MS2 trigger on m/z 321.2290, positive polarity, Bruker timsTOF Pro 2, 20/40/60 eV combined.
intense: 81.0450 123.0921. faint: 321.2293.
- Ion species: [M+H]+
- Which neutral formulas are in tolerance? C17H28N4O2 (+1.6 ppm), C16H33ClN2O2 (-4.2 ppm), C12H29ClN8 (+4.2 ppm), C14H32N4O2S (-9.0 ppm), C17H33FO2S (+10.0 ppm); 14 CHNOPSFCl formulas within 10 ppm
- Give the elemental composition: C17H28N4O2
- Note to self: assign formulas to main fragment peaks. 123.0921 C7H11N2+, 81.0450 C4H5N2+
- Identify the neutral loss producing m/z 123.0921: C10H18N2O2
- Give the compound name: 1-(oxolane-3-carbonyl)-4-{[1-(propan-2-yl)-1H-pyrazol-4-yl]methyl}-1,4-diazepane
- Give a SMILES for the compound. C1CCN(Cc2cnn(C(C)C)c2)CCN1C(=O)C1CCOC1
